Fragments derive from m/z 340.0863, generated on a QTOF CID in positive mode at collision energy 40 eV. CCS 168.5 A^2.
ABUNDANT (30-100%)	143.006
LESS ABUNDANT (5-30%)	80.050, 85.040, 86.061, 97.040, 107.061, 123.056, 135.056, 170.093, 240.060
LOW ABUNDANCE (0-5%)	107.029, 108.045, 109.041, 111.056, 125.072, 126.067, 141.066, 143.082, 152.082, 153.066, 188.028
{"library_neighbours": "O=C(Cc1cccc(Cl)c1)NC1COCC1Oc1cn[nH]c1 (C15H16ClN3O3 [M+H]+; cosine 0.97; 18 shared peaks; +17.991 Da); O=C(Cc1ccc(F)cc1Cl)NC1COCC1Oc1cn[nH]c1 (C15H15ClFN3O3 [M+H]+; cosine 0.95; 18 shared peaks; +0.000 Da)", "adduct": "[M+H]+", "neutral_mass": "339.0786", "candidate_formulas": "C15H15ClFN3O3 (+1.3 ppm), C17H14N3O3P (+5.1 ppm), C13H15Cl2N7 (+7.2 ppm); 87 CHNOPSFCl formulas within 10 ppm", "formula": "C15H15ClFN3O3", "fragments": "240.060 C12H12ClFNO+; 143.006 C7H5ClF+; 135.056 C7H7N2O+; 107.061 C6H7N2+; 85.040 C3H5N2O+", "smiles": "O=C(Cc1ccc(F)c(Cl)c1)NC1COCC1Oc1cn[nH]c1"}
